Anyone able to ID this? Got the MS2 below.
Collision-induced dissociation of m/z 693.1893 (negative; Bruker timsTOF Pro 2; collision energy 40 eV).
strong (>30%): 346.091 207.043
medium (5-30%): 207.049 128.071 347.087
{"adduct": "[2M-H]-", "formula": "C13H21N3O4S2", "name": "1-{[2-(5-ethyl-1,3-thiazol-2-yl)ethyl]sulfamoyl}piperidine-4-carboxylic acid", "smiles": "C1CC(C(=O)O)CCN1S(=O)(=O)NCCc1ncc(CC)s1"}
